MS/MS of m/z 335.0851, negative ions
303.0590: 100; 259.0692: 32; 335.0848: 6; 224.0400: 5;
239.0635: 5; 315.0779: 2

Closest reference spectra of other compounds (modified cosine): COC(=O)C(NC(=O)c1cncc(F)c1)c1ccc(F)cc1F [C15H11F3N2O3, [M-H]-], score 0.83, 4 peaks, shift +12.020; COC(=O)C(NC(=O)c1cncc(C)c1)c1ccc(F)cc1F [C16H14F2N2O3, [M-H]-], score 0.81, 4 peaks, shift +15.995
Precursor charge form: [M-H]-
Calculate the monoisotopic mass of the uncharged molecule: 336.0922
Elemental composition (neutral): C16H14F2N2O4
Elucidated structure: COC(=O)C(NC(=O)c1ccn(C)c(=O)c1)c1cc(F)ccc1F
Which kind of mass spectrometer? Bruker timsTOF Pro 2
CE: 20 eV
CCS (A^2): 179.8
